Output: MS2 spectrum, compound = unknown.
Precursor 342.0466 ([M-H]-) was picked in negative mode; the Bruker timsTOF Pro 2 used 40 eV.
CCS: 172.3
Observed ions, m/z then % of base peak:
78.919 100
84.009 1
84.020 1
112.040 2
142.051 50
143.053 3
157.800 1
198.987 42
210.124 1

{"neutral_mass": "343.0532", "diagnostic_ions": "78.919 = bromide", "formula": "C13H18BrN3O3", "rdbe": "6", "groups": "alcohol, urea, pyridine, aryl bromide", "smiles": "Cc1ncc(NC(=O)NC2(CO)CCOC2)c(C)c1Br"}
